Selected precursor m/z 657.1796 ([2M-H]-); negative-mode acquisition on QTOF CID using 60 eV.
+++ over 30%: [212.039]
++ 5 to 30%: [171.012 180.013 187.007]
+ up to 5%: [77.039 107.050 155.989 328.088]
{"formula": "C14H19NO6S", "smiles": "COc1ccccc1S(=O)(=O)N1CC(C)(C)OCC1C(=O)O"}
